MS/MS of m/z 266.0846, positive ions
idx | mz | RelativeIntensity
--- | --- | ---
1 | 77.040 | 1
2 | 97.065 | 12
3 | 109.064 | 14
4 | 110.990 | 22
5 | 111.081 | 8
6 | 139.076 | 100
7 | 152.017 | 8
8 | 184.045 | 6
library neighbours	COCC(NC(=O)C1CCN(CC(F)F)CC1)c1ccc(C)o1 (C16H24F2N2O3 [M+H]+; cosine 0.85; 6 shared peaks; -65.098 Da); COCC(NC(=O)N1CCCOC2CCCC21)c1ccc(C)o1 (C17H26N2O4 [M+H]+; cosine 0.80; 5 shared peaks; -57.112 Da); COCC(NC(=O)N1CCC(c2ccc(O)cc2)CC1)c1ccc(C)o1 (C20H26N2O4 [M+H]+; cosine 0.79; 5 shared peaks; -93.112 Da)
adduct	[M+H]+
neutral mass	265.0773
formula	C13H15NO3S
rdbe	7
groups	amide; methoxy; furan; thiophene
smiles	N(C(=O)c1cccs1)C(COC)c1ccc(C)o1
instrument	Bruker timsTOF Pro 2
collision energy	20 eV
ccs	157.7
